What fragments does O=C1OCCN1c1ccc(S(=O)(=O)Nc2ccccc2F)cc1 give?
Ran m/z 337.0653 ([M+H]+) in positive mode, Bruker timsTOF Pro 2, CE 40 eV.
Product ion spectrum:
- LARGE, > 30 %: 162.0561 134.0612 106.0661 91.0550
- MEDIUM, 5–30 %: 190.0618 117.0579 104.0503 79.0547
Ion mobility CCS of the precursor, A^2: 245.3
